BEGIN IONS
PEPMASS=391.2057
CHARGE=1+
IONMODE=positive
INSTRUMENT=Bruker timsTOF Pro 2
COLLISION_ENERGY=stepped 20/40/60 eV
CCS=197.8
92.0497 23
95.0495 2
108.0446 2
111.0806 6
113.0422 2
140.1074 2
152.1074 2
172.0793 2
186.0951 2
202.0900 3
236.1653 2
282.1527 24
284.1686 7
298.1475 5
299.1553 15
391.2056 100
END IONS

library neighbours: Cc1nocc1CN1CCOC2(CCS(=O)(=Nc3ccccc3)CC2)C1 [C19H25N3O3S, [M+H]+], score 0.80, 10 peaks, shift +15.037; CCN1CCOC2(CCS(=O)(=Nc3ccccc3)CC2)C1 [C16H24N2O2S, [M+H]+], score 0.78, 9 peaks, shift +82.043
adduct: [M+H]+
formula: C21H30N2O3S
fragments: 298.1475 C15H24NO3S+, 282.1527 C15H24NO2S+, 202.0900 C9H16NO2S+, 111.0806 C7H11O+, 92.0497 C6H6N+
smiles: CC12CC(CN3CCOC4(CCS(=O)(=Nc5ccccc5)CC4)C3)(CO1)C2
